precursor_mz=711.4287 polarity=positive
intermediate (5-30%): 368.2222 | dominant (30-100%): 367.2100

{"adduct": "[2M+Na]+", "neutral_mass": "344.2212", "formula": "C19H28N4O2", "fragments": "367.2100 C19H28N4NaO2+", "instrument": "Bruker timsTOF Pro 2", "collision_energy": "40 eV"}
